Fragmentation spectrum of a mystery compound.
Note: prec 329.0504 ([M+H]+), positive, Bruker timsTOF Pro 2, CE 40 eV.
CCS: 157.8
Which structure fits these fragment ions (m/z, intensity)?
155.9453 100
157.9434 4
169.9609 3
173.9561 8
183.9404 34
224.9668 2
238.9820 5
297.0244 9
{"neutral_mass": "328.0423", "precursor_ion": "C13H18BrN2O3+", "neutral_losses": "CH4O (methanol) to 297.0244", "formula": "C13H17BrN2O3", "groups": "amide; methoxy; pyridine; pyrrolidine; aryl bromide", "smiles": "COCC1CC(OC)CN1C(=O)c1ncccc1Br"}
